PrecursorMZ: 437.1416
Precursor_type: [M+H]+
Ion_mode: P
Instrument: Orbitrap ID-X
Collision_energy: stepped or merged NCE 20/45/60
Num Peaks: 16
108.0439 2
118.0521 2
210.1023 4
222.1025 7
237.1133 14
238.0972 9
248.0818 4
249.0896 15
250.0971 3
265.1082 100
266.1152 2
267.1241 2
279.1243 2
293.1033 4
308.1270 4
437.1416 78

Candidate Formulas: C23H18F2N4O3 (-0.9 ppm), C20H31Cl2O4P (+1.4 ppm), C12H21ClN10O6 (+2.1 ppm), C16H24ClF2N6O2P (-2.7 ppm), C26H26ClO2P (-3.6 ppm); 126 CHNOPSFCl formulas within 5 ppm
Formula: C23H18F2N4O3
Precursor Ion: C23H19F2N4O3+
Groups: amide, benzene ring, pyrazole, pyrimidine, aryl fluoride
Smiles: c1c(-c2ccccc2)[nH]n2c(=O)c3c(nc12)CN(C(=O)COc1ccc(F)c(F)c1)CC3
